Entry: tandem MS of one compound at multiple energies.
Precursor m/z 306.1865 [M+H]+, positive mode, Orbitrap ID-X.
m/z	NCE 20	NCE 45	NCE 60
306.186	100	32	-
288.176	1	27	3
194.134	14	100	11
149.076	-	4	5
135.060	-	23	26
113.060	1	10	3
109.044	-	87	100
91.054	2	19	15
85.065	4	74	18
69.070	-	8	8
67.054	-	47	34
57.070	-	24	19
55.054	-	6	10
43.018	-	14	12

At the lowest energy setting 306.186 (C18H25FNO2+) is the base peak; at the highest, 109.044 (C7H6F+) is.
fragments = 288.176 C18H23FNO+; 194.134 C12H17FN+; 135.060 C9H8F+; 113.060 C6H9O2+; 109.044 C7H6F+; 91.054 C7H7+; 85.065 C5H9O+; 67.054 C5H7+
formula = C18H24FNO2
smiles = O=C(C1CCOCC1)N1CCCCC(c2ccc(F)cc2)C1
